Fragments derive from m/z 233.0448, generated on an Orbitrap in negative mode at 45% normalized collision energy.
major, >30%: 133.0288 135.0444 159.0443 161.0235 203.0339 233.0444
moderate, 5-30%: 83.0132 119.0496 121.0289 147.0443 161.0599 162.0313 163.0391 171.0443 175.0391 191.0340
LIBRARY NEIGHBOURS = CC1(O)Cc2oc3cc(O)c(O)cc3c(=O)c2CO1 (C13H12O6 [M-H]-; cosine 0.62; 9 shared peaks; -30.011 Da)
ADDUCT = [M-H]-
FORMULA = C12H10O5
PRECURSOR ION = C12H9O5-
NEUTRAL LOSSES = CH2O (formaldehyde) to 203.0339
CLASS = Phenylpropanoids and polyketides > Coumarins and derivatives > Hydroxycoumarins
NAME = Armillarisin A
SMILES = CC(=O)c1cc2c(CO)cc(O)cc2oc1=O
